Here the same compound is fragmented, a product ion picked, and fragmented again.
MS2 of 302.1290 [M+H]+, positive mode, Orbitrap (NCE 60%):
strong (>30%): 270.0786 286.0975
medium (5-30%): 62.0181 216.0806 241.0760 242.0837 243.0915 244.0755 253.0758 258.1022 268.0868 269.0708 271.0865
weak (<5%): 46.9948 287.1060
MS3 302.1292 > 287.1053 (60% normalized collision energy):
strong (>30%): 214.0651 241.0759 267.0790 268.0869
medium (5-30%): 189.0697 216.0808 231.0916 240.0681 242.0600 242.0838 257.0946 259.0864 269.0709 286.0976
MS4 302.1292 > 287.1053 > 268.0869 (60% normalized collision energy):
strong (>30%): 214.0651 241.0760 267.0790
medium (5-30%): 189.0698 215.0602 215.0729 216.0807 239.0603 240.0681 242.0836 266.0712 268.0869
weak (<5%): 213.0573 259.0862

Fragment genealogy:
C19H16N3O+ -(CH3)-> C18H13N3O+ -(H3O)-> C18H10N3+
Formula	C19H15N3O
Smiles	c1ccc(-c2c(C#N)c(N)nc(OC)c2-c2ccccc2)cc1
